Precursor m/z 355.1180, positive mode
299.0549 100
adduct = [M+H]+
formula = C20H18O6
precursor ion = C20H19O6+
fragments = 299.0549 C16H11O6+
class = Phenylpropanoids and polyketides / Isoflavonoids
np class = Shikimates and Phenylpropanoids; Isoflavonoids
smiles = CC(C)=CCc1c(O)ccc(-c2coc3cc(O)cc(O)c3c2=O)c1O
name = Licoisoflavone A
instrument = Orbitrap ID-X
collision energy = 30% (normalized)
